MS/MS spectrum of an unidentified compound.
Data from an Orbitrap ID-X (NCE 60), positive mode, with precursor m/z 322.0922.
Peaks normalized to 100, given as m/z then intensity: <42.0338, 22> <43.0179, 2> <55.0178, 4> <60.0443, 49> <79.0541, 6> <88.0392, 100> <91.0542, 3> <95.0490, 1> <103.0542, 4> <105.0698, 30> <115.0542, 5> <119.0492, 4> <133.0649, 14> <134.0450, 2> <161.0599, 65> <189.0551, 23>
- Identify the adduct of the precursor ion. [M+H]+
- Neutral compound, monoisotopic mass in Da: 321.0849
- Assign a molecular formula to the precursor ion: C15H16NO7+
- Fragment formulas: 189.0551 C11H9O3+; 161.0599 C10H9O2+; 133.0649 C9H9O+; 119.0492 C8H7O+; 115.0542 C9H7+; 88.0392 C3H6NO2+; 60.0443 C2H6NO+; 42.0338 C2H4N+
- Assign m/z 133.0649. C9H9O+
- Neutral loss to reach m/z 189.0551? C4H7NO4
- Which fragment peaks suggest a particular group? 91.0542 = benzyl/tropylium
- Best-fit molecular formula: C15H15NO7
- What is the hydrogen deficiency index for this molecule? 9
- Assigned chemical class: Coumarins and derivatives / Hydroxycoumarins
- Which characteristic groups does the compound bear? carboxylic acid; phenol; tertiary amine; benzene ring
- Propose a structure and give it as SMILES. Cc1cc(=O)oc2c(CN(CC(=O)O)CC(=O)O)c(O)ccc12
- Which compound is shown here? Calcein Blue
